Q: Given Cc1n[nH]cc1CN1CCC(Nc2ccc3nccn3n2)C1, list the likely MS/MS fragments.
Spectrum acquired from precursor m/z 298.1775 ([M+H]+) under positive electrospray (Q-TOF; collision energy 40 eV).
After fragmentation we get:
95.0609	999
204.1248	788
135.0671	360
161.0828	225
120.0563	198
175.0986	158
176.0946	142
187.0987	104
159.0673	43
136.0877	36
173.0834	28
119.0602	24
134.0591	21
Ion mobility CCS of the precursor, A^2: 177.3
